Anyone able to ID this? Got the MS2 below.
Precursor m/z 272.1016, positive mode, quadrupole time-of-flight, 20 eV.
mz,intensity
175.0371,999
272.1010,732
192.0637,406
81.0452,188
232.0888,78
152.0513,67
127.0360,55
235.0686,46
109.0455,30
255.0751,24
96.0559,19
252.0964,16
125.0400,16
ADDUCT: [M+H]+
FORMULA: C12H12F3N3O
SMILES: Fc1cccc(OC(F)F)c1CNCc1cc[nH]n1
